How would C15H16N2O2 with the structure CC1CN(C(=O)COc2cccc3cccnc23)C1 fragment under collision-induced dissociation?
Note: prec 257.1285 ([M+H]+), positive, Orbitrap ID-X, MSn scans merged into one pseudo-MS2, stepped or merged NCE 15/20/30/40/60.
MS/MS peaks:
[158.0600,100] = C10H8NO+
[186.0549,79] = C11H8NO2+
[128.0494,46] = C9H6N+
[146.0601,18] = C9H8NO+
[75.0229,7]
[95.0491,7] = C6H7O+
[129.0447,7]
[119.0491,6]
[257.1284,5] = C15H17N2O2+
[51.0229,4] = C4H3+
[91.0542,4]
[215.0816,3] = C12H11N2O2+
[130.0651,3] = C9H8N+
[156.0681,3] = C10H8N2+
[77.0385,2] = C6H5+
[129.0572,2] = C9H7N+
[145.0522,2] = C9H7NO+
